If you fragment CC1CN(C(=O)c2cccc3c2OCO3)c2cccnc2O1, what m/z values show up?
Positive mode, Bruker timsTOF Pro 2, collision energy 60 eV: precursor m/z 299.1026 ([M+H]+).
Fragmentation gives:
65.0402 4 C5H5+
77.0400 3 C6H5+
91.0189 6 C6H3O+
93.0343 5 C6H5O+
119.0137 3 C7H3O2+
121.0292 21 C7H5O2+
149.0241 100 C8H5O3+
Ion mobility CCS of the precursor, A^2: 165.7
